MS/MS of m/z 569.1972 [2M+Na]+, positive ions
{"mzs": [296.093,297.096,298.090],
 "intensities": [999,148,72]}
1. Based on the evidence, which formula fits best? C12H19NO4S
2. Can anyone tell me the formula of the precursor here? C24H38N2NaO8S2+
3. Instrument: Bruker timsTOF Pro 2
4. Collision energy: 20 eV
5. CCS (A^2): 234.7
